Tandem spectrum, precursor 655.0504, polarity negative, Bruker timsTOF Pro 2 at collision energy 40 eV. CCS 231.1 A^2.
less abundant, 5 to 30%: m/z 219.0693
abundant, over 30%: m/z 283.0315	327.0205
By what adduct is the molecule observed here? [2M-H]-. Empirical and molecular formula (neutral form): C13H13ClN2O4S. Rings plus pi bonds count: 8. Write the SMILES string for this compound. C1C(C)C(C(=O)O)CN1S(=O)(=O)c1ccc(C#N)c(Cl)c1. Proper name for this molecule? rac-(3R,4R)-1-(3-chloro-4-cyanobenzenesulfonyl)-4-methylpyrrolidine-3-carboxylic acid.
